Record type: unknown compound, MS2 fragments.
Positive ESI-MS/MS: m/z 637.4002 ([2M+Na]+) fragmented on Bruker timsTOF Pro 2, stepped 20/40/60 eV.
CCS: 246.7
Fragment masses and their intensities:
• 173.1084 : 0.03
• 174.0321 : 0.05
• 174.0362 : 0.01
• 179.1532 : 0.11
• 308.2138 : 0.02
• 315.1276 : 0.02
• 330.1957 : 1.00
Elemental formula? C17H26FN3O. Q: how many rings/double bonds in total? 6. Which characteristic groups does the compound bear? tertiary amine; urea; benzene ring; piperidine; aryl fluoride. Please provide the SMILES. CCCN1CCC(N(C)C(=O)NCc2ccccc2F)CC1.
